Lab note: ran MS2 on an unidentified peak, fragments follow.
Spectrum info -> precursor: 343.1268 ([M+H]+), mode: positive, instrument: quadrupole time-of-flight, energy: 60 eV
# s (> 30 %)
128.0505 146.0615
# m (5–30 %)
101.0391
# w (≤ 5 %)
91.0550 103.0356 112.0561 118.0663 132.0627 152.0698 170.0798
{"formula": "C16H17F3N2O3", "smiles": "O=C1CC(C(=O)N2CCC(O)(C(F)(F)F)CC2)c2ccccc2N1"}
